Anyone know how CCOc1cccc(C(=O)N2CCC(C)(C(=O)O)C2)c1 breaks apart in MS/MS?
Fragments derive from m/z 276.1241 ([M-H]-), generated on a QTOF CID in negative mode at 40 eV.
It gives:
mz,intensity,formula
92.0260,100,C6H4O-
118.0301,8,C7H4NO-
121.0666,70,C8H9O-
148.0404,43,C8H6NO2-
164.0706,66,C9H10NO2-
202.0877,22,C12H12NO2-
203.1071,11,C13H15O2-
232.1344,28,C14H18NO2-
